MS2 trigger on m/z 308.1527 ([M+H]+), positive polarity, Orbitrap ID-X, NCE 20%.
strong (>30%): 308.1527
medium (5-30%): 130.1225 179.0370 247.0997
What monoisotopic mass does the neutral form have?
307.1451
Which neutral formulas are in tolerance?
C16H22ClN3O (+0.9 ppm), C12H23FN3O3P (-2.2 ppm), C8H20F3N5O4 (-4.3 ppm); 12 CHNOPSFCl formulas within 5 ppm
Which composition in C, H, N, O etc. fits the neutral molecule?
C16H22ClN3O
Which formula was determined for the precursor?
C16H23ClN3O+
Major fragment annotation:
247.0997 C14H16ClN2+, 179.0370 C9H8ClN2+, 130.1225 C7H16NO+
Suggested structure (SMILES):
C(C)(CCCNCCO)Nc1ccnc2cc(Cl)ccc12
Library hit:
Cletoquine
